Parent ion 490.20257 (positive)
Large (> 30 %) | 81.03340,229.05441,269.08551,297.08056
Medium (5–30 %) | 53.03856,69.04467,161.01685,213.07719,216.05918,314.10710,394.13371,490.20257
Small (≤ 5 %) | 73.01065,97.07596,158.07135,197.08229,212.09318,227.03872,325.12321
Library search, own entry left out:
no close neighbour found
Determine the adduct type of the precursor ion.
[M+H]+
Candidate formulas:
C21H30ClF2N5O4 (-0.3 ppm), C22H33F6NS2 (-1.2 ppm), C25H27N7O2S (+1.2 ppm), C24H32ClN5O2S (-2.5 ppm), C27H33F2NOS2 (-3.8 ppm); 117 CHNOPSFCl formulas within 5 ppm
Chemical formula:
C25H27N7O2S
Substructures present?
amide; thioether; benzene ring; furan; pyrazole; pyrimidine
Structure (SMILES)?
CCC(Sc1nc2ccccc2c2nc(CCn3nc(C)cc3C)nn12)C(=O)NCc1ccco1
Instrument:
Orbitrap ID-X, MSn scans merged into one pseudo-MS2
Energy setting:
merged NCE 20/30/40/60
